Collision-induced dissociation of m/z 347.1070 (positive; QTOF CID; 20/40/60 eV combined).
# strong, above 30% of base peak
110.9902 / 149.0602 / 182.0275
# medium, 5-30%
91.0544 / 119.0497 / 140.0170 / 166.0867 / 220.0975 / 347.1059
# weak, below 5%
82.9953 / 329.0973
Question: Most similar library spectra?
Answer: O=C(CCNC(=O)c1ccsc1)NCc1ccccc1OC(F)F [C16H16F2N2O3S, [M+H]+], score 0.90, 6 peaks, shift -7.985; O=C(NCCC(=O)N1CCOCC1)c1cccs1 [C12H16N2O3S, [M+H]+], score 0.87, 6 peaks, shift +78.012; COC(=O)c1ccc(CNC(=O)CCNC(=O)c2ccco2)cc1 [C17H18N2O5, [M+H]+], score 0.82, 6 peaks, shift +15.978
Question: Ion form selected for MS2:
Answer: [M+H]+
Question: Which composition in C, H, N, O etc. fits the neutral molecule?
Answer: C17H18N2O4S
Question: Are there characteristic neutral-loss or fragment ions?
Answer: 91.0544 = benzyl/tropylium
Question: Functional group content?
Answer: amide; benzene ring; thiophene
Question: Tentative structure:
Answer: O=C(CCNC(=O)c1ccsc1)NCCc1ccc2c(c1)OCO2
